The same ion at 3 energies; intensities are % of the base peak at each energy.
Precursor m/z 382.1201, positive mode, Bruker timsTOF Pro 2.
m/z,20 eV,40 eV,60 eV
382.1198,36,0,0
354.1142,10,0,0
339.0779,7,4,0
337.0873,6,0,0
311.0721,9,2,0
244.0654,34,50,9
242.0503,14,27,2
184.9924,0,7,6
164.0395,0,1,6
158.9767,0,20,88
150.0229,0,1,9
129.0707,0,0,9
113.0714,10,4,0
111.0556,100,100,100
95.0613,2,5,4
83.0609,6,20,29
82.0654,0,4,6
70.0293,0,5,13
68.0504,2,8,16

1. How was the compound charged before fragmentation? [M+H]+
2. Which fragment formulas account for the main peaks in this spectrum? 244.0654 C12H16Cl2N+, 242.0503 C12H14Cl2N+, 158.9767 C7H5Cl2+, 70.0293 C3H4NO+, 68.0504 C4H6N+
3. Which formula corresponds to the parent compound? C17H21Cl2N5O
4. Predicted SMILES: NCCn1cc(C(=O)N2CCC(Cc3cc(Cl)ccc3Cl)CC2)nn1
5. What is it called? 2-(4-{4-[(2,5-dichlorophenyl)methyl]piperidine-1-carbonyl}-1H-1,2,3-triazol-1-yl)ethan-1-amine
